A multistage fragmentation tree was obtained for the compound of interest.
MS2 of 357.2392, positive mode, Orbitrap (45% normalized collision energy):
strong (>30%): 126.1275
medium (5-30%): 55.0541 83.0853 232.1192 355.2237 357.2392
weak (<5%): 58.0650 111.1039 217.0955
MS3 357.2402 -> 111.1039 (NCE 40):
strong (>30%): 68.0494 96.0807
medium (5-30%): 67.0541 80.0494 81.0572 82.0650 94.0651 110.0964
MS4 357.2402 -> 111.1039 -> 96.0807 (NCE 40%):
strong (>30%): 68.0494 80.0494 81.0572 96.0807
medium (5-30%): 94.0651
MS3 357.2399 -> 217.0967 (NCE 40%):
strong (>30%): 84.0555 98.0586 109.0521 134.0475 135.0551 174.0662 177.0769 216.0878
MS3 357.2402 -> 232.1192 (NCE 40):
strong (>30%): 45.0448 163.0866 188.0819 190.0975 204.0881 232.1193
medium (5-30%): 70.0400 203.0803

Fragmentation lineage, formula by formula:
C19H29N6O+ -(C12H16N5O)-> C7H13N+ -(CH3)-> C6H10N+
C19H29N6O+ -(C9H18N)-> C10H11N5O+
C19H29N6O+ -(C8H15N)-> C11H14N5O+
Determine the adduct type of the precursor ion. [M+H]+. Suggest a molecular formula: C19H28N6O. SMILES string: CCOc1ccc(Nc2nc(N)nc(CN3CC(C)CC(C)C3)n2)cc1.
